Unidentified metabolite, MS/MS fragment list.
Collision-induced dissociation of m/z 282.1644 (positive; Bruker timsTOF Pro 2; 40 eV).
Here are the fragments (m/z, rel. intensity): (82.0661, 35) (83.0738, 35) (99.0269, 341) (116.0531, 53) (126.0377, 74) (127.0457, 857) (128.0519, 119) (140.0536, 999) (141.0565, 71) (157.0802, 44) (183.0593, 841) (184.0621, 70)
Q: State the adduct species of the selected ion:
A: [M+H]+
Q: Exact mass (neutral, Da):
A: 281.1562
Q: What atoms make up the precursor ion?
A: C14H24N3OS+
Q: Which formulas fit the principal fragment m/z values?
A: 183.0593 C8H11N2OS+; 157.0802 C7H13N2S+; 140.0536 C7H10NS+; 127.0457 C6H9NS+; 126.0377 C6H8NS+; 83.0738 C5H9N+; 82.0661 C5H8N+
Q: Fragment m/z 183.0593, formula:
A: C8H11N2OS+
Q: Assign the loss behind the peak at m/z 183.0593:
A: C6H13N
Q: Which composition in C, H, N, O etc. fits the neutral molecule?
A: C14H23N3OS
Q: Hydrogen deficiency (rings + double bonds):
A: 5
Q: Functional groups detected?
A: urea; thiazole
Q: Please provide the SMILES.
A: C=CCC(CC)NC(=O)NCCc1sc(C)nc1C
